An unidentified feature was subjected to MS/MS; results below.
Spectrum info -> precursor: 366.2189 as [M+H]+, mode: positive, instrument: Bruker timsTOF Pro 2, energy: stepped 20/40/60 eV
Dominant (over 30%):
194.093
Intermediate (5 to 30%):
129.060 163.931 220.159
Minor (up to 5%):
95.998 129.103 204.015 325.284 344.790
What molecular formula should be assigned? C22H27N3O2
Structural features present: secondary amine; benzene ring; furan
Report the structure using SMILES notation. Cc1cc(-c2nnc(CNC3CC(C)(C)CCc4ccccc43)o2)c(C)o1
